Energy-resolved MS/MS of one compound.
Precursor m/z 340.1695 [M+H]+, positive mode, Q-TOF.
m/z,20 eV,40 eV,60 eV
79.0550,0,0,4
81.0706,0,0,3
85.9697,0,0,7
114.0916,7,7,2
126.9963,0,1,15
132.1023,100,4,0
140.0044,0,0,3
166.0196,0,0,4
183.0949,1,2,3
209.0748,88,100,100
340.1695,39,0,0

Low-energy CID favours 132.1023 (C6H14NO2+), whereas high-energy CID favours 209.0748 (C10H13N2OS+).
Q: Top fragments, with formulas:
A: 209.0748 C10H13N2OS+; 132.1023 C6H14NO2+; 126.9963 C4H3N2OS+
Q: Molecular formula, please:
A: C16H25N3O3S
Q: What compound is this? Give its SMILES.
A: CC(O)C1CN(C(=O)Nc2ncc(C3CCCCC3)s2)CCO1
